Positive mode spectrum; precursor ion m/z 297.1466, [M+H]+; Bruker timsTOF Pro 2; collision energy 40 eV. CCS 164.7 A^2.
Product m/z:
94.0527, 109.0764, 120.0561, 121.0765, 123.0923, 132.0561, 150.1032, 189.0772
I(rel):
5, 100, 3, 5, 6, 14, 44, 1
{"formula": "C15H16N6O", "smiles": "Cn1cnc2c1CCN(Cc1nc(-c3cccnc3)no1)C2"}
